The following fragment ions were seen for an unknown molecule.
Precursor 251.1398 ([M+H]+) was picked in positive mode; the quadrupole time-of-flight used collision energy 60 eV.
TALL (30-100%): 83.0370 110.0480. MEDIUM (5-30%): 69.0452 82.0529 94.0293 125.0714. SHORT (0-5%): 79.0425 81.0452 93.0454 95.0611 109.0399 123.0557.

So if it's [M+H]+, the molecule itself is 251.1398 - 1.0073 = 250.1325 Da.
Mass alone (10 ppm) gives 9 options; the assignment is C13H18N2O3, error +3.1 ppm, RDBE 6.
Annotated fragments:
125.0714 C6H9N2O+, loss of C7H10O2
110.0480 C5H6N2O+, loss of C8H13O2
94.0293 C5H4NO+, loss of C8H15NO2
83.0370 C4H5NO+, loss of C9H14NO2
82.0529 C4H6N2+, loss of C9H13O3
81.0452 C4H5N2+, loss of C9H14O3
Substructure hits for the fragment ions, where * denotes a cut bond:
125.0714 *Nc1cnccc1OC
110.0480 *Nc1cnccc1O*
94.0293 *Oc1ccncc1*
Compound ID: N-(4-methoxypyridin-3-yl)-3-(oxolan-3-yl)propanamide; molecular formula C13H18N2O3; SMILES COc1ccncc1NC(=O)CCC1CCOC1
